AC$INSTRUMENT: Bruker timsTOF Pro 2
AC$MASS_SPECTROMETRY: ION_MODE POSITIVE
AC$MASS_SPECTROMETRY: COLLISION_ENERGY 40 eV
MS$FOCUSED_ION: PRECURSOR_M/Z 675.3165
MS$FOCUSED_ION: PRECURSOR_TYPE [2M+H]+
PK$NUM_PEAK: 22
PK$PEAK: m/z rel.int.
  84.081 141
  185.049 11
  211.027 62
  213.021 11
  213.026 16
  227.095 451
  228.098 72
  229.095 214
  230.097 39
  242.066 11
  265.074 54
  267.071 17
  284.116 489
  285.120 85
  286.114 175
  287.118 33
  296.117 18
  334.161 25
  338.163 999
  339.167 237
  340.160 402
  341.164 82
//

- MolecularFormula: C17H24ClN3O2
- Annotate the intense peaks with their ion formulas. 338.163 C17H25ClN3O2+, 284.116 C13H19ClN3O2+, 265.074 C13H14ClN2O2+, 227.095 C11H16ClN2O+, 211.027 C9H8ClN2O2+, 84.081 C5H10N+
- Name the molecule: 4-chloro-3-{2-[(cyclopropylmethyl)amino]acetamido}-N-methyl-N-(propan-2-yl)benzamide
- Putative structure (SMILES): CC(C)N(C)C(=O)c1ccc(Cl)c(NC(=O)CNCC2CC2)c1
